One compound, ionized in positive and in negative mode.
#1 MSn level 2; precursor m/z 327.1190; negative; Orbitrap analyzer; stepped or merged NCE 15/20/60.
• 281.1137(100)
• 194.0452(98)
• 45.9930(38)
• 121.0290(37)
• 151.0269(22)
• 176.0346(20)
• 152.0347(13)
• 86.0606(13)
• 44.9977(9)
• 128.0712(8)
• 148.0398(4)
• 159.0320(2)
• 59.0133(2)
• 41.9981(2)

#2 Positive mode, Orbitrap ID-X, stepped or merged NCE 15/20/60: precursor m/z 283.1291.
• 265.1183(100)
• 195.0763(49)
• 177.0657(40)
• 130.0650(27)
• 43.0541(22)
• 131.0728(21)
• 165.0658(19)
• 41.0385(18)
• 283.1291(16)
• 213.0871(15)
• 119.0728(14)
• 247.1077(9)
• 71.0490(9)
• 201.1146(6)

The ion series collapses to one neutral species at 282.1208 from 327.1190 as [M+HCOO]-, 282.1218 from 283.1291 as [M+H]+.
- Elemental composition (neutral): C13H18N2O5
- Can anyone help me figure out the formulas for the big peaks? from the [M+H]+ precursor, 265.1183 C13H17N2O4+, 195.0763 C9H11N2O3+, 177.0657 C9H9N2O2+, 130.0650 C9H8N+, 43.0541 C3H7+
- Any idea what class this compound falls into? Benzene and substituted derivatives
- Give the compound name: Corynecin III
- Molecular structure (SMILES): CC(C)C(=O)NC(CO)C(O)c1ccc([N+](=O)[O-])cc1
